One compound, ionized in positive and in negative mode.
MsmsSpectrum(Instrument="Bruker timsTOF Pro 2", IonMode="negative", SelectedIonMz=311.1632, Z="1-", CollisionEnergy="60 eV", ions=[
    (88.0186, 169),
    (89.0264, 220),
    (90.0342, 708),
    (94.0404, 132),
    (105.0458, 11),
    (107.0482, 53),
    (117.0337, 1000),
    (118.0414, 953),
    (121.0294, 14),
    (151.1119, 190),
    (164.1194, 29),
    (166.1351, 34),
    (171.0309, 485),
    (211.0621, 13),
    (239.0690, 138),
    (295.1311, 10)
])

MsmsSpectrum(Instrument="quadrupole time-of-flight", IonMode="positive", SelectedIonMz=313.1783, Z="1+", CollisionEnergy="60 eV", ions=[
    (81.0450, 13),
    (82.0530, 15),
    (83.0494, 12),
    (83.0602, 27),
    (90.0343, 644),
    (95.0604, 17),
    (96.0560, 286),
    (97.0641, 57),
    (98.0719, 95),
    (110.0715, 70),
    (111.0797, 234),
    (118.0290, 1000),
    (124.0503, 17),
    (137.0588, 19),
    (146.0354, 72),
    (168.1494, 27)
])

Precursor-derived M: 312.1705 from 311.1632 as [M-H]-, 312.1710 from 313.1783 as [M+H]+.
Question: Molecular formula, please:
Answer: C16H20N6O
Question: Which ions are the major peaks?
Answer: from the [M+H]+ precursor, 146.0354 C7H4N3O+; 110.0715 C5H8N3+; 98.0719 C4H8N3+; 96.0560 C4H6N3+
Question: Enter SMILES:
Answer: Cn1nc(CC(C)(C)C)cc1NC(=O)c1ccc2[nH]nnc2c1
Question: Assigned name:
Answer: N-[3-(2,2-dimethylpropyl)-1-methyl-1H-pyrazol-5-yl]-1H-1,2,3-benzotriazole-5-carboxamide
